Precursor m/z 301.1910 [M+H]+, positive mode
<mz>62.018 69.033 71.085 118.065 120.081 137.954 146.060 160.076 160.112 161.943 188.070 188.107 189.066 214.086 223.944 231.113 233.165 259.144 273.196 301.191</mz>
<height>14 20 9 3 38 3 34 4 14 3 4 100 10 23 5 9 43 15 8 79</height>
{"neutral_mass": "300.1838", "formula": "C18H24N2O2", "fragments": "233.165 C14H21N2O+; 214.086 C13H12NO2+; 188.107 C12H14NO+; 146.060 C9H8NO+; 120.081 C8H10N+", "smiles": "O=C(NCCC(C)C)c1cccc2c1CCN2C(=O)C1CC1", "name": "1-CYCLOPROPANECARBONYL-N-(3-METHYLBUTYL)-2,3-DIHYDRO-1H-INDOLE-4-CARBOXAMIDE", "instrument": "Orbitrap ID-X", "collision_energy": "30% (normalized)"}
